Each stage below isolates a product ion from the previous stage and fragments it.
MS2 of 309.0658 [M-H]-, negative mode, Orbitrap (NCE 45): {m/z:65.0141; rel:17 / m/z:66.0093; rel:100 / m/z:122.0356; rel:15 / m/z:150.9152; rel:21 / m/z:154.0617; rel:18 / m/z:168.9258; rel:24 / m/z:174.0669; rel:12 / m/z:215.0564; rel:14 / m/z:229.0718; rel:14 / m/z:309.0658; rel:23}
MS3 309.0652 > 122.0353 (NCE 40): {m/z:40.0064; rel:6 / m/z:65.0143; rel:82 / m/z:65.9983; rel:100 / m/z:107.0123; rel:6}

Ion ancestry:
C12H13N4O4S- -(C7H9NO3S)-> C5H4N3O-
Formula	C12H14N4O4S
Smiles	COc1cc(NS(=O)(=O)c2ccc(N)cc2)nc(OC)n1
Name	sulfadimethoxine
